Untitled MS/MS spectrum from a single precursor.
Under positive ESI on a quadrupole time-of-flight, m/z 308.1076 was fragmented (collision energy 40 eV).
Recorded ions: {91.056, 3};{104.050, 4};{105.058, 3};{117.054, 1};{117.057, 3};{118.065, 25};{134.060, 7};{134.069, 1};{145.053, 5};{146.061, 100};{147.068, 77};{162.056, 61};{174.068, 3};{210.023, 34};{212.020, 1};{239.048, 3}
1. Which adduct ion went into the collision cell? [M+H]+
2. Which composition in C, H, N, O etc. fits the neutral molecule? C14H17N3O3S
3. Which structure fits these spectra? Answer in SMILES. CC(C)N(CC#N)S(=O)(=O)c1ccc2c(c1)CCC(=O)N2
